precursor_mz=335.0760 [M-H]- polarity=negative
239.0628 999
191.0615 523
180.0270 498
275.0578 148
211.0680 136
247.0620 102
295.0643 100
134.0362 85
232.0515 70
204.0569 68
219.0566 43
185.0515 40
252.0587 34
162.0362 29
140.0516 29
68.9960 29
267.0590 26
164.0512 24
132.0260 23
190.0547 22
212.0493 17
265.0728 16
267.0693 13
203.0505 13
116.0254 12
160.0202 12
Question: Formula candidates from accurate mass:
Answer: C15H11F3N4O2 (-0.4 ppm), C10H21ClO10 (+2.8 ppm), C12H12F4N4O3 (-3.8 ppm), C18H18F2S2 (+4.4 ppm), C10H22FO7PS (+7.4 ppm); 94 CHNOPSFCl formulas within 10 ppm
Question: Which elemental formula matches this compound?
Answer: C15H11F3N4O2
Question: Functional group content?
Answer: amide; benzene ring; pyridine; trifluoromethyl
Question: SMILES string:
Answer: O=C(NC(c1ccccc1)C(F)(F)F)c1ccc2n[nH]c(=O)n2c1
Question: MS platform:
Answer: Bruker timsTOF Pro 2
Question: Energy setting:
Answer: 40 eV
Question: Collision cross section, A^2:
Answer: 173.9
